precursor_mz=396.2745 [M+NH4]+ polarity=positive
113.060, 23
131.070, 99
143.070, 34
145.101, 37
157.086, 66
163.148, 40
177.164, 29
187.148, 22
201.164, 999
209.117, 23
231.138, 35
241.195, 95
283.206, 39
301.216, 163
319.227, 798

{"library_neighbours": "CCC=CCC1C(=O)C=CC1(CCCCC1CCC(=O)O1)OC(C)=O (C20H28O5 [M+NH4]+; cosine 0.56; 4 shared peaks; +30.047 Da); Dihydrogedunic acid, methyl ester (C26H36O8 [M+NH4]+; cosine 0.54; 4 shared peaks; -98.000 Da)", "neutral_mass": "378.2406", "formula": "C22H34O5", "fragments": "319.227 C20H31O3+, 301.216 C20H29O2+, 201.164 C15H21+", "class": "Lipids and lipid-like molecules > Prenol lipids > Diterpenoids", "smiles": "CC(=O)OCC1=CCC2C(C)(C)CCCC2(C)C12CCC(C)(CC(=O)O)O2", "name": "17-Acetoxygrindelic acid", "reported_from": "Grindelia hirsutula, Grindelia camporum, Grindelia stricta and others", "instrument": "Orbitrap ID-X", "collision_energy": "NCE 20"}
